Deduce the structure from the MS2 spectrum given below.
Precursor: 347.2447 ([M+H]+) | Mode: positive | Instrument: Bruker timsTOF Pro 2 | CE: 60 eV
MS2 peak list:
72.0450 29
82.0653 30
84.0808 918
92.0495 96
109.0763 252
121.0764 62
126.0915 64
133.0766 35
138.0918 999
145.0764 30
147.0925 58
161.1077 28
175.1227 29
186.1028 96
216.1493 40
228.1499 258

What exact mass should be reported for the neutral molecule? 346.2369
Determine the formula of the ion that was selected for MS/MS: C19H31N4O2+
Which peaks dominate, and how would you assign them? 228.1499 C14H18N3+, 186.1028 C11H12N3+, 138.0918 C8H12NO+, 126.0915 C7H12NO+, 121.0764 C7H9N2+, 109.0763 C6H9N2+, 92.0495 C6H6N+, 84.0808 C5H10N+
What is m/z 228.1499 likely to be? C14H18N3+
Loss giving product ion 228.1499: C5H13NO2
From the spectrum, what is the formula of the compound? C19H30N4O2
Q: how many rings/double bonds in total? 7
Substructures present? amide; aniline nitrogen; pyridine; pyrrolidine
Inferred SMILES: c1ccc(NCC2CCCN2C(=O)CCNC(=O)C(C)(C)C)nc1C
Compound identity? 2,2-dimethyl-N-[3-(2-{[(6-methylpyridin-2-yl)amino]methyl}pyrrolidin-1-yl)-3-oxopropyl]propanamide
